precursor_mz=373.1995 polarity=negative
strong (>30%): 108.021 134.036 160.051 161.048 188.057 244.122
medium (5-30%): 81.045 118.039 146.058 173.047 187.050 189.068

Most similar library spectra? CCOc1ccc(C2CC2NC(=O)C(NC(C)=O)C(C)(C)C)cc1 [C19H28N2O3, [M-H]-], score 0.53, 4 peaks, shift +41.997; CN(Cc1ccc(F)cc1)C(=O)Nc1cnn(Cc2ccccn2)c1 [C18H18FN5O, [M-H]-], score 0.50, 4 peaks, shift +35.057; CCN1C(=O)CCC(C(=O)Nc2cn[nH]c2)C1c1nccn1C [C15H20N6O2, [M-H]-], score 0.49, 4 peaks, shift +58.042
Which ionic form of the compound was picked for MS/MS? [M-H]-
Neutral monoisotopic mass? 374.2066
Top-ranked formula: C18H26N6O3
Can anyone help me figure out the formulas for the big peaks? 244.122 C12H14N5O-, 188.057 C8H6N5O-, 108.021 C4H2N3O-
Write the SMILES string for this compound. Cc1nn(C(C)(C)C)cc1C(=O)Nc1cnn(CC(=O)N2CCOCC2)c1
Which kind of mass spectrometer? Bruker timsTOF Pro 2
Collision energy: 60 eV
Collision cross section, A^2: 202.9
